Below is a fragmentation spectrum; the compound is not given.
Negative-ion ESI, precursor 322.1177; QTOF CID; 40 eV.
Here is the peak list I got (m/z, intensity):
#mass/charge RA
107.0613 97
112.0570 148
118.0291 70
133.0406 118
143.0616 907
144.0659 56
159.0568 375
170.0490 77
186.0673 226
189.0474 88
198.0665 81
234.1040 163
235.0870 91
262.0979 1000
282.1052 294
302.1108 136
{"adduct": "[M-H]-", "formula": "C16H16F3N3O", "smiles": "O=C(c1cc(-c2ccccc2)[nH]n1)N1CCCC(C(F)(F)F)C1"}
